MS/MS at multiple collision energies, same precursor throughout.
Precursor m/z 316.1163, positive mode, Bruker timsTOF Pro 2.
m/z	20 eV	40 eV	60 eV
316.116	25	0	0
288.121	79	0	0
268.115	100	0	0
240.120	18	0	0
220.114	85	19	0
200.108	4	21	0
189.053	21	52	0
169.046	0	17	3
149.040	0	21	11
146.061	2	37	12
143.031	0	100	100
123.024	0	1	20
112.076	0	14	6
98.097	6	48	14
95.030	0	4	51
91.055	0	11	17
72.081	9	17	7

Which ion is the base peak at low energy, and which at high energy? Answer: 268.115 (C14H16F2NO2+) and 143.031 (C7H5F2O+), respectively.
1. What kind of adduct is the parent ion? [M+H-NH3]+
2. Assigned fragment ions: 288.121 C14H17F3NO2+, 268.115 C14H16F2NO2+, 240.120 C13H16F2NO+, 189.053 C9H8F3O+, 169.046 C9H7F2O+, 149.040 C9H6FO+, 143.031 C7H5F2O+, 123.024 C7H4FO+
3. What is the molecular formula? C15H19F3N2O3
4. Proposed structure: CC(C)(CNC(=O)C(C)Oc1ccccc1C(F)(F)F)C(N)=O
